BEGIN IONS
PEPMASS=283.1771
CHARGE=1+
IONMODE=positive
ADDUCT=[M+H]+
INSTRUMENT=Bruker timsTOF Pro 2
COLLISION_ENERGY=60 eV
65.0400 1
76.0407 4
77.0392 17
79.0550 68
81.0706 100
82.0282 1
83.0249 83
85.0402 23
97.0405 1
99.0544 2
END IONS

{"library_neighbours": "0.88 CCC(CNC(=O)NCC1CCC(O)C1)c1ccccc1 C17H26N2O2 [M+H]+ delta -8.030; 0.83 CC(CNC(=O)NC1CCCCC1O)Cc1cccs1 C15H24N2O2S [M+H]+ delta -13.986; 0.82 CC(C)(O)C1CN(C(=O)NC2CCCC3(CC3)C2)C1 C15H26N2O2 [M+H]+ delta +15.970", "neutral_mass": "282.1692", "candidate_formulas": "C13H22N4O3 (+2.2 ppm), C8H23ClN8O (+5.3 ppm), C10H26N4O3S (-9.7 ppm); 11 CHNOPSFCl formulas within 10 ppm", "formula": "C13H22N4O3", "precursor_ion": "C13H23N4O3+", "groups": "methoxy, urea", "smiles": "COC1CCCC(NC(=O)N(C)Cc2nc(C)no2)C1"}
